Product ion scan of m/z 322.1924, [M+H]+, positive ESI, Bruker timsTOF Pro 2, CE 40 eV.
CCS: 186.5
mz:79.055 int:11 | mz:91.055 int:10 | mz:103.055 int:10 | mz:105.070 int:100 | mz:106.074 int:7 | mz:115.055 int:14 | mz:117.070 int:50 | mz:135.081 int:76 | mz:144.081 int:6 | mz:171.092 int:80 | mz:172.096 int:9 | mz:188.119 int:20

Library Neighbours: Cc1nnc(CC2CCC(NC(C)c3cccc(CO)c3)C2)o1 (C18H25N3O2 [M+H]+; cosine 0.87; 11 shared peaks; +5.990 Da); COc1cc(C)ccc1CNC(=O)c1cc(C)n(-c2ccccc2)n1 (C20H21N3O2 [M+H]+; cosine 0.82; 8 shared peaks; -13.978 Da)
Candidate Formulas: C18H28NO2P (-2.0 ppm), C20H23N3O (+3.1 ppm), C10H21F2N9O (+4.4 ppm), C17H27N3OS (-7.3 ppm); 16 CHNOPSFCl formulas within 10 ppm
Formula: C20H23N3O
Fragments: 188.119 C11H14N3+; 171.092 C11H11N2+; 135.081 C9H11O+; 117.070 C9H9+; 115.055 C9H7+; 105.070 C8H9+; 103.055 C8H7+; 79.055 C6H7+
Smiles: CC(NCc1cccc(-c2cnn(C)c2)c1)c1cccc(CO)c1
